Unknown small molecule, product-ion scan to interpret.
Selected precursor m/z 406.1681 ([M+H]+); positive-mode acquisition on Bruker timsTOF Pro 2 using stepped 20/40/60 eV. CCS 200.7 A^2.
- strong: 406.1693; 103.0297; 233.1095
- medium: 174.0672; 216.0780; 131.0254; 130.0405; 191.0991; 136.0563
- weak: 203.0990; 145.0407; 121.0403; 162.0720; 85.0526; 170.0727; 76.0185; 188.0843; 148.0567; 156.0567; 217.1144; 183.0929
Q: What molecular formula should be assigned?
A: C22H20FN5O2
Q: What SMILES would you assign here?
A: Cc1nn(-c2ccccc2F)c(C)c1C1COCCN1C(=O)c1ccc(C#N)cn1
